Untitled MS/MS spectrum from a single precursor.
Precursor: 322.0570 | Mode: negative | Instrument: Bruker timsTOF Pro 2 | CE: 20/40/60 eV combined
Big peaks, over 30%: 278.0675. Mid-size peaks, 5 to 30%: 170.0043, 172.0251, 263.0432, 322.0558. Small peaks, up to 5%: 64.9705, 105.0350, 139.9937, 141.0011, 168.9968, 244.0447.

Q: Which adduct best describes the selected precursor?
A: [M-H]-
Q: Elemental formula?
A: C12H15F2NO5S
Q: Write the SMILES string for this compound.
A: CCN(CC(F)F)S(=O)(=O)c1ccc(C(=O)O)cc1OC
